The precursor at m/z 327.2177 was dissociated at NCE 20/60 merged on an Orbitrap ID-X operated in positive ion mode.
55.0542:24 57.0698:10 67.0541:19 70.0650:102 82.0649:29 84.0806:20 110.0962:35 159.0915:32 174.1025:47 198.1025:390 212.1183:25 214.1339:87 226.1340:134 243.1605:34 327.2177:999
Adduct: [M+H]+
Neutral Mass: 326.2107
Candidate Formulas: C15H31FO6 (-0.1 ppm), C19H26N4O (-0.7 ppm), C11H28ClFN8 (-1.6 ppm); 11 CHNOPSFCl formulas within 5 ppm
Formula: C19H26N4O
Precursor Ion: C19H27N4O+
Fragments: 226.1340 C14H16N3+; 198.1025 C12H12N3+; 70.0650 C4H8N+
Smiles: Cc1cc(C)c2ccc(NC3CCN(C4CCOCC4)C3)nc2n1
